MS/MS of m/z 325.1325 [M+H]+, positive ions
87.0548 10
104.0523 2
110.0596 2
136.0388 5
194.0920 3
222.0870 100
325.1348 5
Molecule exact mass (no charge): 324.1256. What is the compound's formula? C14H20N4O3S. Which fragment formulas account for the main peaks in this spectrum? 222.0870 C10H12N3O3+; 136.0388 C7H6NO2+; 87.0548 C3H7N2O+. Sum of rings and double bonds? 7. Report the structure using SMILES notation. O=C1NCCN1C(=O)NCC(c1ccco1)N1CCSCC1. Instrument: Orbitrap ID-X. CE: NCE 20%.
